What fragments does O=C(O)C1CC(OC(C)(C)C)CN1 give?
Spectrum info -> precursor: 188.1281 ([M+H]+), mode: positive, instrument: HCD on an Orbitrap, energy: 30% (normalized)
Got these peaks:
| m/z | rel. int. | ion |
|---|---|---|
| 86.0598 | 100 | C4H8NO+ |
| 57.0697 | 74 | C4H9+ |
| 132.0655 | 65 | C5H10NO3+ |
| 68.0492 | 23 | C4H6N+ |
| 114.0549 | 3 | C5H8NO2+ |
| 41.0385 | 2 | C3H5+ |
